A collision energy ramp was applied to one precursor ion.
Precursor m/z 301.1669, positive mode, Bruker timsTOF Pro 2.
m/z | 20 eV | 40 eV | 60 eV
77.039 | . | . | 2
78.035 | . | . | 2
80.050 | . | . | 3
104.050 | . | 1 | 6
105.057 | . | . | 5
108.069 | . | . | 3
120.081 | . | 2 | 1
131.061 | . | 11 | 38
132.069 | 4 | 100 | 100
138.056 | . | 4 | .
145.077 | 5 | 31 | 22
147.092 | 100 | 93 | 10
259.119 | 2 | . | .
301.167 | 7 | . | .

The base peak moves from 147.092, C9H11N2+, at the lowest energy to 132.069, C8H8N2+, at the highest.
{"adduct": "[M+H]+", "fragments": "147.092 C9H11N2+; 145.077 C9H9N2+; 132.069 C8H8N2+; 131.061 C8H7N2+", "formula": "C16H20N4O2", "smiles": "C1CC1C(NC(=O)c1cc(C(C)C)on1)c1nccc(C)n1", "name": "N-[cyclopropyl(4-methylpyrimidin-2-yl)methyl]-5-(propan-2-yl)-1,2-oxazole-3-carboxamide"}
